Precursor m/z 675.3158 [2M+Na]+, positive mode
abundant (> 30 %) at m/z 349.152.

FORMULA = C19H22N2O3
PRECURSOR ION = C38H44N4NaO6+
FRAGMENTS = 349.152 C19H22N2NaO3+
INSTRUMENT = Bruker timsTOF Pro 2
COLLISION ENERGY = 40 eV
CCS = 280.6
